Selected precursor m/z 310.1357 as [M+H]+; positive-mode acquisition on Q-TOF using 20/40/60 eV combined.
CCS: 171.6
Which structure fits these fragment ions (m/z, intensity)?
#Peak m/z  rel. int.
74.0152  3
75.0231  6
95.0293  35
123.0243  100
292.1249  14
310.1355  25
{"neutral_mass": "309.1277", "fragments": "292.1249 C18H15FN3+; 123.0243 C7H4FO+; 95.0293 C6H4F+; 75.0231 C6H3+", "formula": "C18H16FN3O", "groups": "amide, benzene ring, pyrazole, aryl fluoride", "smiles": "c1(F)ccccc1C(=O)Nc1cc(C)ccc1-n1cc(C)cn1"}
